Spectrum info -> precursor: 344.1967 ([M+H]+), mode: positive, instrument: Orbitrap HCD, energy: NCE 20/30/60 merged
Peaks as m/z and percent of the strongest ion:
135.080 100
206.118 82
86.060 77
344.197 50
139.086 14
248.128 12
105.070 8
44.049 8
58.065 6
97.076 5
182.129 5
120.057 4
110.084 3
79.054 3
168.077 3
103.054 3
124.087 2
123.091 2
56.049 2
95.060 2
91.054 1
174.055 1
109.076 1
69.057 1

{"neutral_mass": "343.1896", "precursor_ion": "C19H26N3O3+", "fragments": "206.118 C12H16NO2+; 135.080 C9H11O+; 86.060 C4H8NO+", "formula": "C19H25N3O3", "rdbe": "9", "groups": "amide, methoxy, benzene ring, morpholine, pyrazole", "smiles": "COc1cc(CC(=O)N2CCOCC2c2c(C)n[nH]c2C)ccc1C", "name": "1-[3-(3,5-dimethyl-1H-pyrazol-4-yl)morpholin-4-yl]-2-(3-methoxy-4-methylphenyl)ethan-1-one"}
